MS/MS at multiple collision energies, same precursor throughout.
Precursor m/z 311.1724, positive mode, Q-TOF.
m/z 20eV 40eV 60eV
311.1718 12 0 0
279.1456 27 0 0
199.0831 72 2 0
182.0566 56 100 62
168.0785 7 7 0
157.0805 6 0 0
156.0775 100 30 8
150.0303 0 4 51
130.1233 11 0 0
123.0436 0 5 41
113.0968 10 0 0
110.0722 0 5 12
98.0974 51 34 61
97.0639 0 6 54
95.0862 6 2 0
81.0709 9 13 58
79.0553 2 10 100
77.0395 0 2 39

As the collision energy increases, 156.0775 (C6H10N3O2+) gives way to 79.0553 (C6H7+) as the dominant ion.
- Fragmented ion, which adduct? [M+H]+
- Proposed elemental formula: C14H22N4O4
- Identify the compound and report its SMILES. COCCC1(CNC(=O)Nc2cc(C(=O)OC)n(C)n2)CC1
